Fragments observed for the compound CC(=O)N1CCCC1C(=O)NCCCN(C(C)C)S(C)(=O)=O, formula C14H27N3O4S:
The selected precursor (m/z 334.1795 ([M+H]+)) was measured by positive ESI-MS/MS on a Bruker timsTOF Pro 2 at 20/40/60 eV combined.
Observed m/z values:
strong (>30%): 70.0660 [C4H8N+] 112.0765 [C6H10NO+] 140.0714 [C7H10NO2+] 334.1804 [C14H28N3O4S+]
medium (5-30%): 195.1172 [C7H19N2O2S+] 292.1693 [C12H26N3O3S+]
weak (<5%): 108.0121 [C2H6NO2S+] 292.1339 [C11H22N3O4S+]
CCS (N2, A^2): 171.6
